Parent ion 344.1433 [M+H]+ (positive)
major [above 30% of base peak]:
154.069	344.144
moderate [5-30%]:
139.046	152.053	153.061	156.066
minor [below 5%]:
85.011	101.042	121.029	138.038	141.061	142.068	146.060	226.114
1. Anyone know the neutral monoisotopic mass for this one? 343.1354
2. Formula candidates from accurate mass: C15H22FN3O3S (-1.7 ppm), C18H21N3O2S (+1.7 ppm), C12H26ClN3O4S (+8.1 ppm); 59 CHNOPSFCl formulas within 10 ppm
3. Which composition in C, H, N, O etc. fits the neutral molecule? C18H21N3O2S
4. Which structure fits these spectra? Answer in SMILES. c1(CCNC(=O)C(C)Oc2ccccc2C#N)nc(CC)c(C)s1
5. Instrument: Bruker timsTOF Pro 2
6. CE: 20/40/60 eV combined
7. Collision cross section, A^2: 178.4
